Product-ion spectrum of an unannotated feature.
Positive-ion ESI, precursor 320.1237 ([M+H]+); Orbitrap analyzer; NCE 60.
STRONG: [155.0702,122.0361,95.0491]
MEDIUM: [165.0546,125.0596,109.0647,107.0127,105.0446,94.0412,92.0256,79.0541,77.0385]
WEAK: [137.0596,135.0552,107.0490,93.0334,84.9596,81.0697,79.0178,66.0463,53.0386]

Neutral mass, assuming [M+H]+: 320.1237 - 1.0073 = 319.1164 Da.
Candidate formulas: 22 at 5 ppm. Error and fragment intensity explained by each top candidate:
C13H19F2N3O2S -0.6 ppm, 99%
C15H17N3O5 -1.2 ppm, 99%
C10H18ClN7O3 +1.4 ppm, 99%
C9H18N7O4P +2.0 ppm, 99%
C12H18FN3O6 -4.8 ppm, 99%
Tie-break: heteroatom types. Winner C15H17N3O5 (-1.2 ppm, RDBE 9); runner-up C10H18ClN7O3 needs more element kinds.
Fragment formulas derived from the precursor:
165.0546 C9H9O3+, loss of C6H9N3O2
125.0596 C7H9O2+, loss of C8H9N3O3
122.0361 C7H6O2+, loss of C8H12N3O3
109.0647 C7H9O+, loss of C8H9N3O4
107.0127 C6H3O2+, loss of C9H15N3O3
95.0491 C6H7O+, loss of C9H11N3O4
94.0412 C6H6O+, loss of C9H12N3O4
79.0541 C6H7+, loss of C9H11N3O5
77.0385 C6H5+, loss of C9H13N3O5; phenyl
Proposed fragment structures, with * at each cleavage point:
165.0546 *C(=O)c1cc(OC)cc(OC)c1
The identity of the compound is COc1cc(OC)cc(C(=O)N2CCC3(C2)NC(=O)NC3=O)c1, formula C15H17N3O5.
